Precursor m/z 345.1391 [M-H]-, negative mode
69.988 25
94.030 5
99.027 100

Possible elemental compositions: C17H22N4O2S (+0.1 ppm), C14H26ClF3N2S (+1.9 ppm), C16H26O6S (+3.9 ppm), C19H23ClN2O2 (+4.5 ppm), C10H19FN10OS (+4.5 ppm); 34 CHNOPSFCl formulas within 5 ppm
MolecularFormula: C17H22N4O2S
Determine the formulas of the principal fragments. 94.030 C5H4NO-
Structure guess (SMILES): CCCc1nnsc1C(=O)NC1CCC(Oc2ccccn2)CC1
Instrument: Orbitrap ID-X
CE: 60% (normalized)
